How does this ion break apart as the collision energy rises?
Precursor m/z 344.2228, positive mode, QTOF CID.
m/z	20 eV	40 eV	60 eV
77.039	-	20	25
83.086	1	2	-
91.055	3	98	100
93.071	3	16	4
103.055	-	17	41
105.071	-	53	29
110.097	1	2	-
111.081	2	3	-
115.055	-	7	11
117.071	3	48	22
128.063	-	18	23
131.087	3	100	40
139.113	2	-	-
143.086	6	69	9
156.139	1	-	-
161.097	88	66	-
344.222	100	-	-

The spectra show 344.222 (C21H30NO3+) as the strongest signal at low energy, with 91.055 (C7H7+) taking its place at high energy.
adduct	[M+H]+
fragments	161.097 C11H13O+; 143.086 C11H11+; 131.087 C10H11+; 128.063 C10H8+; 117.071 C9H9+; 115.055 C9H7+; 105.071 C8H9+; 103.055 C8H7+
formula	C21H29NO3
smiles	c1cccc(C2(C(=O)NC3CC(OCC)C34CCC4)CCOCC2)c1
